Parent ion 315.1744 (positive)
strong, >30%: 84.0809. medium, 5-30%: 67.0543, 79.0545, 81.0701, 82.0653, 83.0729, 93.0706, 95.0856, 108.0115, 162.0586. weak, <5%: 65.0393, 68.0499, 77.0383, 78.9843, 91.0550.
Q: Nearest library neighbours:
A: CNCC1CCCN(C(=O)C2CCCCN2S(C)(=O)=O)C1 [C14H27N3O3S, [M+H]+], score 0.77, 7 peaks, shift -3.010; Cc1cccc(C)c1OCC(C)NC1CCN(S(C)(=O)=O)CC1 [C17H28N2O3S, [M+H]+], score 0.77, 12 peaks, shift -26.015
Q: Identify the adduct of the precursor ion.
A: [M+H-H2O]+
Q: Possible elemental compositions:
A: C10H23F3N6O3 (-2.1 ppm), C15H28N2O4S (+2.1 ppm), C18H25ClN4 (+2.8 ppm), C11H27F2N4O3P (-3.6 ppm); 34 CHNOPSFCl formulas within 10 ppm
Q: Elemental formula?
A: C15H28N2O4S
Q: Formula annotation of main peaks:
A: 108.0115 C2H6NO2S+; 95.0856 C7H11+; 93.0706 C7H9+; 84.0809 C5H10N+; 83.0729 C5H9N+; 82.0653 C5H8N+; 81.0701 C6H9+; 67.0543 C5H7+
Q: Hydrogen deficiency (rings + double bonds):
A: 3
Q: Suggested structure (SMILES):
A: CN(C(=O)CC1(O)CCCCC1)C1CCN(S(C)(=O)=O)CC1
Q: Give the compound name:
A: 2-(1-hydroxycyclohexyl)-N-(1-methanesulfonylpiperidin-4-yl)-N-methylacetamide
Q: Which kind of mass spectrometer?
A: Bruker timsTOF Pro 2
Q: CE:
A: 60 eV
Q: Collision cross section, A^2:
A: 177.8
